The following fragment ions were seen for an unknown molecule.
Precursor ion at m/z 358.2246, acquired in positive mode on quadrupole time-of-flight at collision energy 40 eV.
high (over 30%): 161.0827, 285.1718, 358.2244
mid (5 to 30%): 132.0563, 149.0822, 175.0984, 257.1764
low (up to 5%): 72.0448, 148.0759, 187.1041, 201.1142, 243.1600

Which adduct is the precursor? [M+H]+. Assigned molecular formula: C19H27N5O2. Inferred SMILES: CN(C)C(=O)C1CCC(C2CCN(c3nc(C)nc4[nH]ccc34)CC2)O1.
